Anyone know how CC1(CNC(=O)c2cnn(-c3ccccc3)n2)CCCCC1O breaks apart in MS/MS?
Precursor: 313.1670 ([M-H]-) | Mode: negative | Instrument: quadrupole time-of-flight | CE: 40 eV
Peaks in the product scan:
  92.051	100 = C6H6N-
  111.082	11 = C7H11O-
  117.046	97
  144.056	23 = C8H6N3-
